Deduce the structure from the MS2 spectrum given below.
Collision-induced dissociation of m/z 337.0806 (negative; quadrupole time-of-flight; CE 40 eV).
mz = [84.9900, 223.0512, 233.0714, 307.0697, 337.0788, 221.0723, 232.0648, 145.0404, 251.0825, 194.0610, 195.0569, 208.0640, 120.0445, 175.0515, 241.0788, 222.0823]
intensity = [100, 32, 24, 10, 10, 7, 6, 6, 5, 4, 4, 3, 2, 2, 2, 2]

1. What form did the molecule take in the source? [M-H]-
2. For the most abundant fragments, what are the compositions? 307.0697 C15H10F3N2O2-, 251.0825 C15H11N2O2-, 233.0714 C15H9N2O-, 223.0512 C13H7N2O2-, 221.0723 C14H9N2O-, 194.0610 C13H8NO-, 145.0404 C8H5N2O-, 84.9900 CF3O-
3. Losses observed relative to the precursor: CH2O (formaldehyde) to 307.0697
4. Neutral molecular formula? C16H13F3N2O3
5. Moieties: amide; benzene ring; pyridine; trifluoromethyl
6. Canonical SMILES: O=C(Nc1cnc2c(c1)COCC2)c1cccc(OC(F)(F)F)c1
